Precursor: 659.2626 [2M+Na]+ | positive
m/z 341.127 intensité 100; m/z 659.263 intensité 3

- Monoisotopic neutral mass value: 318.1368
- Composition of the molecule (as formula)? C20H18N2O2
- MS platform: Bruker timsTOF Pro 2
- CE: 20 eV
- Collision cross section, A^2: 257.5
